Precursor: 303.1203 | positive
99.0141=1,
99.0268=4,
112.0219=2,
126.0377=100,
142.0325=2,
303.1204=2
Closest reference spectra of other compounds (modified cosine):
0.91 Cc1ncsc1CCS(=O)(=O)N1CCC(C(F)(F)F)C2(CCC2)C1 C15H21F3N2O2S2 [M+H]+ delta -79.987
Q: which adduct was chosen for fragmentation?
[M+H]+
Give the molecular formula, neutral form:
C13H22N2O2S2
Molecular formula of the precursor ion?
C13H23N2O2S2+
Loss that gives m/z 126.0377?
C7H15NO2S
Elucidated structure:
Cc1ncsc1CCS(=O)(=O)N(C)C1CC(C)(C)C1
MS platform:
Bruker timsTOF Pro 2
Collision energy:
40 eV
CCS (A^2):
173.5
